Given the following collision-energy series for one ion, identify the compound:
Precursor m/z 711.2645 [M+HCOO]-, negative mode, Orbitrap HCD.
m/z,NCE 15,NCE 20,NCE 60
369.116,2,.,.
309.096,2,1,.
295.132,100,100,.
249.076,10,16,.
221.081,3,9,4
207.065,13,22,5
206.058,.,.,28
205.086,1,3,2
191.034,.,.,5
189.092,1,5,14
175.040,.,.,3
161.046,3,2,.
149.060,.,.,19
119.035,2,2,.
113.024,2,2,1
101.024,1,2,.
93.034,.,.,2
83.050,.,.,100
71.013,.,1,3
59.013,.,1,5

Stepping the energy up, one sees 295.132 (C19H19O3-) lose its lead to 83.050 (C5H7O-).
{"formula": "C36H42O12", "class": "Diarylheptanoids / Linear diarylheptanoids", "smiles": "COc1ccc(C=CC(=O)OCC2OC(OC(CCc3ccc(O)cc3)CC(=O)CCc3ccc(O)cc3)C(O)C(O)C2O)cc1OC"}
